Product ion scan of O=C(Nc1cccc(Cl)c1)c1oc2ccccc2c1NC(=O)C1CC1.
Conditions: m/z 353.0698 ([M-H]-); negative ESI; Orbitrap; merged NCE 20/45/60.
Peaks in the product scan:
353.0698	999
200.0708	916
132.0447	279
159.0317	273
126.0110	120
133.0288	106
41.9980	89
102.0343	47
